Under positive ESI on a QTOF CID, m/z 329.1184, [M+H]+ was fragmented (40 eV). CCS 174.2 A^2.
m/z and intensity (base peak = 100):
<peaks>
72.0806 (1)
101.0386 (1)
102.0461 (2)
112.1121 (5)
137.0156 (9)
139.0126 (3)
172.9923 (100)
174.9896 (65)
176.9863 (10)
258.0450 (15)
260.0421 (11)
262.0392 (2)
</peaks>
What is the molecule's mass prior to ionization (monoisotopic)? 328.1109
Which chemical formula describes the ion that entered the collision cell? C16H23Cl2N2O+
Base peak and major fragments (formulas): 258.0450 C12H14Cl2NO+, 172.9923 C8H7Cl2+, 137.0156 C8H6Cl+, 112.1121 C7H14N+
Determine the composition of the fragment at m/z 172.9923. C8H7Cl2+
Losses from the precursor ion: C4H9N (pyrrolidine) to 258.0450
Suggest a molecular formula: C16H22Cl2N2O
Unsaturation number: 6
Which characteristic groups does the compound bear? amide, tertiary amine, benzene ring, pyrrolidine, aryl chloride
Which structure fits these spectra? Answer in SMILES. CC(C(=O)NCC(C)N1CCCC1)c1c(Cl)cccc1Cl
Identity: 2-(2,6-dichlorophenyl)-N-[2-(pyrrolidin-1-yl)propyl]propanamide
